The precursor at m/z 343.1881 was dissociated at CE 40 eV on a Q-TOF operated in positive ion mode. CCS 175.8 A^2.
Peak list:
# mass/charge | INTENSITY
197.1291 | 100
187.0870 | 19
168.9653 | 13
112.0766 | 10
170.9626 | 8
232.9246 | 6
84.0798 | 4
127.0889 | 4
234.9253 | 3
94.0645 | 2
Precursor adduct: [M+H]+. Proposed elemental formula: C17H22N6O2. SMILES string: NC(=O)C1CCCN(C(=O)CCCn2nnc(-c3ccccc3)n2)C1. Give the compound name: 1-[4-(5-phenyl-2H-1,2,3,4-tetrazol-2-yl)butanoyl]piperidine-3-carboxamide.
